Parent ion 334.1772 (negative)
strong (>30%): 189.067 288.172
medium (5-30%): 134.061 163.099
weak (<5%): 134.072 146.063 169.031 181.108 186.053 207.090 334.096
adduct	[M+HCOO]-
neutral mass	289.1790
formula	C16H23N3O2
smiles	CC1CCN(C(=O)NCCc2cccc(C(N)=O)c2)CC1
instrument	Bruker timsTOF Pro 2
collision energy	20/40/60 eV combined
ccs	176.8
